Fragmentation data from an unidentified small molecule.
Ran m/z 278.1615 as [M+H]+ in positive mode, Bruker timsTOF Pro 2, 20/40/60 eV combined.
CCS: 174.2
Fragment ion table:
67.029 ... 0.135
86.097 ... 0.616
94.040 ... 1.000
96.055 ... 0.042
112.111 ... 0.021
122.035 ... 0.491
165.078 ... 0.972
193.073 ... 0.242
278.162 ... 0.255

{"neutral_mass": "277.1539", "neutral_losses": "C5H11N (piperidine) to 193.073", "formula": "C13H19N5O2", "rdbe": "7", "name": "3-amino-N-[(2S)-1-oxo-1-(piperidin-1-yl)propan-2-yl]pyrazine-2-carboxamide", "smiles": "C(=O)(NC(C)C(=O)N1CCCCC1)c1nccnc1N"}
